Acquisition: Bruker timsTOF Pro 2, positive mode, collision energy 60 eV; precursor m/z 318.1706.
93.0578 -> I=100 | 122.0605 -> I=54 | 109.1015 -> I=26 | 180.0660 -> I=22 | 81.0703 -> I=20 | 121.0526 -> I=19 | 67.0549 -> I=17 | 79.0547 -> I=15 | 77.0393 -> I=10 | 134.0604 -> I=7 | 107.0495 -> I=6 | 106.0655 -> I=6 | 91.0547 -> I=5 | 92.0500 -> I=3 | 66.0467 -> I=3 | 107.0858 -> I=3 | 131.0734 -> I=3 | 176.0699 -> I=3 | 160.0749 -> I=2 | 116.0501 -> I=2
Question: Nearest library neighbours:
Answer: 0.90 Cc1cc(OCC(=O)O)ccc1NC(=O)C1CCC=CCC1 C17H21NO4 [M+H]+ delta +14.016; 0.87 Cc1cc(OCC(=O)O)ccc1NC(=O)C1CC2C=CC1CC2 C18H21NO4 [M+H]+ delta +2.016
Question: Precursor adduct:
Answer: [M+H]+
Question: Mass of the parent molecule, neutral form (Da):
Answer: 317.1627
Question: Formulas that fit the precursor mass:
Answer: C18H23NO4 (+1.9 ppm), C12H24N5O3P (+5.2 ppm), C11H20FN7O3 (+6.8 ppm); 26 CHNOPSFCl formulas within 10 ppm
Question: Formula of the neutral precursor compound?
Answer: C18H23NO4
Question: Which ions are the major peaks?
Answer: 122.0605 C7H8NO+, 109.1015 C8H13+, 93.0578 C6H7N+
Question: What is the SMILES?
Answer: CC1=CCC(C)(C(=O)Nc2ccc(OCC(=O)O)cc2C)CC1
Question: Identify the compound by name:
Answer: 2-[4-(1,4-dimethylcyclohex-3-ene-1-amido)-3-methylphenoxy]acetic acid
